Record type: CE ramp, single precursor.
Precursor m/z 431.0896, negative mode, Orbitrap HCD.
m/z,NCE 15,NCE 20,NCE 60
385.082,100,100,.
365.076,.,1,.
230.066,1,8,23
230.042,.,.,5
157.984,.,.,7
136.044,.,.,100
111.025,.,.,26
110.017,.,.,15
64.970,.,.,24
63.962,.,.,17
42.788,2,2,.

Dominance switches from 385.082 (C17H16F3N2O3S-) to 136.044 (C4H10NO2S-) across the collision energy range.
{"adduct": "[M+HCOO]-", "fragments": "385.082 C17H16F3N2O3S-; 230.066 C10H13FNO2S-; 136.044 C4H10NO2S-; 64.970 HO2S-; 63.962 O2S-", "formula": "C17H17F3N2O3S", "smiles": "CCC(C)NS(=O)(=O)c1ccc(F)c(C(=O)Nc2ccc(F)c(F)c2)c1"}
